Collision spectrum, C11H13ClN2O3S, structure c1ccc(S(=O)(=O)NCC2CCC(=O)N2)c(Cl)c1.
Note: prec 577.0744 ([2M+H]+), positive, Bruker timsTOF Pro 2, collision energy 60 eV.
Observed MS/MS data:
(70.065 0.14)
(75.022 0.06)
(84.045 0.15)
(97.077 0.11)
(98.060 1.00)
(111.000 0.48)
(114.080 0.04)
(139.006 0.14)
(158.967 0.10)
(174.962 0.70)
(272.015 0.04)
CCS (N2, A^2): 213.6
